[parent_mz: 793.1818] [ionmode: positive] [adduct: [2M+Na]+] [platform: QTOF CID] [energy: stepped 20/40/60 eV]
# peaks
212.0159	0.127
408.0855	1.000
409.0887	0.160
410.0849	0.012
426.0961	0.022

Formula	C18H18F3NO3S
